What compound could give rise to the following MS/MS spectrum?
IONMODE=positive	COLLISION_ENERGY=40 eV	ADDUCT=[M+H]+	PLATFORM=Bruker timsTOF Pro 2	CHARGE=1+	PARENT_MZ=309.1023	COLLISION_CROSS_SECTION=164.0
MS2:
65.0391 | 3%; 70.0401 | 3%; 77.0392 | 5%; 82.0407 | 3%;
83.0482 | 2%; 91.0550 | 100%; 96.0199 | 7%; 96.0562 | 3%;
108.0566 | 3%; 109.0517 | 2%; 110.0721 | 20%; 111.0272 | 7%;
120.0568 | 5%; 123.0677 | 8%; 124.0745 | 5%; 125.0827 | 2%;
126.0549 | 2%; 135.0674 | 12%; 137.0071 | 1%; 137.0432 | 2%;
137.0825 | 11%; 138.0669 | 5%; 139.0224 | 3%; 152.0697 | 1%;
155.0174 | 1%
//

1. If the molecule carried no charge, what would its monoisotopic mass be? 308.0943
2. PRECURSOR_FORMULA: C13H17N4O3S+
3. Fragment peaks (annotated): 135.0674 C6H7N4+, 110.0721 C5H8N3+, 91.0550 C7H7+
4. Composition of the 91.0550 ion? C7H7+
5. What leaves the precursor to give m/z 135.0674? C7H10O3S
6. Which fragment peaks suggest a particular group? 77.0392 = phenyl
7. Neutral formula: C13H16N4O3S
8. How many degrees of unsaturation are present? 8
9. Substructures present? sulfonamide, benzene ring
10. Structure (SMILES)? Cc1ccccc1S(=O)(=O)NC1CCOC1c1ncn[nH]1
11. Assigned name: 2-methyl-N-[(2R,3S)-2-(1H-1,2,4-triazol-5-yl)oxolan-3-yl]benzene-1-sulfonamide
